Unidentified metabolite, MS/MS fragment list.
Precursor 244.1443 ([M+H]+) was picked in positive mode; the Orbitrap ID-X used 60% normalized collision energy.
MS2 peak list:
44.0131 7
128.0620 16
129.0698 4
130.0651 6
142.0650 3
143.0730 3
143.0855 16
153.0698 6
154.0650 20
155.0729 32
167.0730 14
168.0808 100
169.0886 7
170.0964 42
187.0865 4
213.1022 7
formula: C14H17N3O
smiles: CNC1CCc2[nH]c3ccc(C(N)=O)cc3c2C1
name: Frovatriptan
